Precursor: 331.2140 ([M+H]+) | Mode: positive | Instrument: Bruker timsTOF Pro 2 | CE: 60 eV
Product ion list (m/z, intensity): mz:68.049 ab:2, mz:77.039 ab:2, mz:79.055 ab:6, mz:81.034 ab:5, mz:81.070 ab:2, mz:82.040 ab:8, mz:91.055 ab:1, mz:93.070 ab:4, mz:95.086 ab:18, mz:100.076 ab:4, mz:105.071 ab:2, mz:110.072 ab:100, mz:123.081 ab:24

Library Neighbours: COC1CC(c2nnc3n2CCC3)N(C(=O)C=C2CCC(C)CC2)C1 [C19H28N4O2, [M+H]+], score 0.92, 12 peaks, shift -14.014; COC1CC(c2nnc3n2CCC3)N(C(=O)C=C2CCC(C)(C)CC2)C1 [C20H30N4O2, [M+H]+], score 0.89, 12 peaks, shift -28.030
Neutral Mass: 330.2056
Candidate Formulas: C13H29F3N4S (+0.7 ppm), C9H28FN8O2P (+3.1 ppm), C18H26N4O2 (+3.5 ppm), C15H27F5N2 (-8.2 ppm); 19 CHNOPSFCl formulas within 10 ppm
Formula: C18H26N4O2
Precursor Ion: C18H27N4O2+
Smiles: COC1CC(c2nnc3n2CCC3)N(C(=O)C=C2CCCCC2)C1
